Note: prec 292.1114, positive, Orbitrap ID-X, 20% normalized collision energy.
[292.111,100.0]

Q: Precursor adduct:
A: [M+H]+
Q: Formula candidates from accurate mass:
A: C14H17N3O2S (-0.1 ppm), C12H11F2N7 (-0.9 ppm), C12H19FNO4P (+1.9 ppm), C11H21ClF3NS (+2.0 ppm); 19 CHNOPSFCl formulas within 5 ppm
Q: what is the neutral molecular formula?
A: C14H17N3O2S
Q: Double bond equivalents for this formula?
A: 8
